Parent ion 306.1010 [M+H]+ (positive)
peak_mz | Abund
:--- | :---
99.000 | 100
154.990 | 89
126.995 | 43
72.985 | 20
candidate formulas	C15H16ClN3O2 (+2.0 ppm), C11H14F3N5S (+5.0 ppm), C13H20FNO2S2 (+5.8 ppm), C8H18F3N5S2 (-6.1 ppm), C9H21Cl2N3O4 (+9.2 ppm); 50 CHNOPSFCl formulas within 10 ppm
formula	C15H16ClN3O2
fragments	154.990 C7H4ClO2+, 126.995 C6H4ClO+, 99.000 C5H4Cl+
smiles	CC(C)Oc1ccc(C(=O)NCc2cccnn2)c(Cl)c1
instrument	Bruker timsTOF Pro 2
collision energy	60 eV
ccs	174.7
